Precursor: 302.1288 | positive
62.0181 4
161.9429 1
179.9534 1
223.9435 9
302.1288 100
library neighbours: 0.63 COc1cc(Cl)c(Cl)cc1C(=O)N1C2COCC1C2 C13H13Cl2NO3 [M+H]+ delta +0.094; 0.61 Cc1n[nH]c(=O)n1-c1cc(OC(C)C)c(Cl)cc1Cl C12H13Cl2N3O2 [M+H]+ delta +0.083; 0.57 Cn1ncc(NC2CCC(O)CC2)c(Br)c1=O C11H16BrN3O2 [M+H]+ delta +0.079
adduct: [M+H]+
neutral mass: 301.1215
formula: C19H15N3O
instrument: Orbitrap ID-X
collision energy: NCE 20
